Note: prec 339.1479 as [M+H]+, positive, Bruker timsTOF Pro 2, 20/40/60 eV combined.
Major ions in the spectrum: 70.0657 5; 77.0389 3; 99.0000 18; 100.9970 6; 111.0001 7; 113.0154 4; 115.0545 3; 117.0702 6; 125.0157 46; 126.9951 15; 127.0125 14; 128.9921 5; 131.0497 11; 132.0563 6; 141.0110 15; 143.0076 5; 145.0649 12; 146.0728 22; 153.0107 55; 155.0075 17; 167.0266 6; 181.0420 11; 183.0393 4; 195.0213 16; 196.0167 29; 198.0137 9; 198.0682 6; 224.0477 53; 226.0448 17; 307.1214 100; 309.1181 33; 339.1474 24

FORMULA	C17H23ClN2O3
SMILES	COC1(CNC(=O)N2CCC(Oc3ccccc3Cl)C2)CCC1
